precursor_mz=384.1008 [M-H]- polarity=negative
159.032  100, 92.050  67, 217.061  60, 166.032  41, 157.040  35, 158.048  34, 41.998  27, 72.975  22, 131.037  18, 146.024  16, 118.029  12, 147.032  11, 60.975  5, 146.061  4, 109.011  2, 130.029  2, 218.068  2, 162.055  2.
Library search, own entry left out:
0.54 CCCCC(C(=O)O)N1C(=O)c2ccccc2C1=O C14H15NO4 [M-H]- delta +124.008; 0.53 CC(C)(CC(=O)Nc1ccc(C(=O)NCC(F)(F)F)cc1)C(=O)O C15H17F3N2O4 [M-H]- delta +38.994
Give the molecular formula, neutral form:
C19H19N3O4S
Characteristic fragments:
41.998 = cyanate
Inferred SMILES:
COc1cccc(N2CC(=O)N(NC(=O)CSc3ccccc3)CC2=O)c1
Which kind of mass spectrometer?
Orbitrap ID-X, MSn scans merged into one pseudo-MS2
Collision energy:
stepped or merged NCE 20/30/40/60
